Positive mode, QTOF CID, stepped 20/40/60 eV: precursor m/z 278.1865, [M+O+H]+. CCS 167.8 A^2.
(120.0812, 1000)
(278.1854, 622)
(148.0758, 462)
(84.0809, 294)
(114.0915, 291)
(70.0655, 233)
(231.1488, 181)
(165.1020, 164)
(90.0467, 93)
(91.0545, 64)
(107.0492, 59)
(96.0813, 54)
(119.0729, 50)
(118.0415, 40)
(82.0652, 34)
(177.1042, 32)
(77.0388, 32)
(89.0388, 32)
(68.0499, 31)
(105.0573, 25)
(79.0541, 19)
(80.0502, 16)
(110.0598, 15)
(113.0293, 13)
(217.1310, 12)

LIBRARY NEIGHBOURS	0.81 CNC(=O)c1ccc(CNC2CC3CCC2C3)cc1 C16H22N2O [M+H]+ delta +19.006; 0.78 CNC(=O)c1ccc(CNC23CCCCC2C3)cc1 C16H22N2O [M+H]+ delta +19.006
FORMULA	C15H23N3O
FRAGMENTS	231.1488 C14H19N2O+, 148.0758 C9H10NO+, 120.0812 C8H10N+, 84.0809 C5H10N+, 70.0655 C4H8N+
DIAGNOSTIC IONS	91.0545 = benzyl/tropylium, 70.0655 = pyrrolinium (proline/pyrrolidine immonium)
SMILES	CNC(=O)c1ccc(CNCC2CCCN2C)cc1
NAME	N-methyl-4-({[(1-methylpyrrolidin-2-yl)methyl]amino}methyl)benzamide
